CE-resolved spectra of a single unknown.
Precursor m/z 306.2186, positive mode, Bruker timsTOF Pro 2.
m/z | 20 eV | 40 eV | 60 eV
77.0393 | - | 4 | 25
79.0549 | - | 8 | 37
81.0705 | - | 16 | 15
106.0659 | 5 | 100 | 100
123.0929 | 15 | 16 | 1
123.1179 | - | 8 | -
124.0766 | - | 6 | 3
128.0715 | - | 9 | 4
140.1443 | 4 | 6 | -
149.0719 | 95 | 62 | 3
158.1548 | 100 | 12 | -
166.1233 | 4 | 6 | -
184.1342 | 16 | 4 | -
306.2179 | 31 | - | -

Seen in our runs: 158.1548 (C9H20NO+) tops the low-energy scan, 106.0659 (C7H8N+) tops the high-energy scan.
adduct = [M+H]+
fragments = 184.1342 C10H18NO2+; 158.1548 C9H20NO+; 149.0719 C8H9N2O+; 123.0929 C7H11N2+; 106.0659 C7H8N+; 81.0705 C6H9+; 79.0549 C6H7+; 77.0393 C6H5+
formula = C17H27N3O2
smiles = C1CCN(C(=O)NCc2cccc(C)n2)C1(CO)CC(C)C
